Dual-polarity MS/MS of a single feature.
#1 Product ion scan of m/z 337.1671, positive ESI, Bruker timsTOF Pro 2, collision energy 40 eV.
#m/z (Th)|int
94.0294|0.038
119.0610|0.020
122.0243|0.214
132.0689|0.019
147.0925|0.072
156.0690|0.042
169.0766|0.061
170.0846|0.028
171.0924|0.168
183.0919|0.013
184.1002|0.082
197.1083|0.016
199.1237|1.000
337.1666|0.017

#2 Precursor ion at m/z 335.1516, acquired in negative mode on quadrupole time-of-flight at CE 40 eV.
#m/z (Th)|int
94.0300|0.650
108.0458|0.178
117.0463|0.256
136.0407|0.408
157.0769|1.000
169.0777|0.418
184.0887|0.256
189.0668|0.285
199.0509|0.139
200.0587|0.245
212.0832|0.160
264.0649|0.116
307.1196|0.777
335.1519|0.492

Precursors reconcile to 336.1598 from 337.1671 as [M+H]+, 336.1589 from 335.1516 as [M-H]-.
{"formula": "C19H20N4O2", "fragments": "from the [M+H]+ precursor, 199.1237 C13H15N2+, 184.1002 C12H12N2+, 171.0924 C11H11N2+, 147.0925 C9H11N2+, 122.0243 C6H4NO2+", "smiles": "n1c(C2CCCN2C(=O)c2cc[nH]c(=O)c2)n(CC)c2ccccc12"}
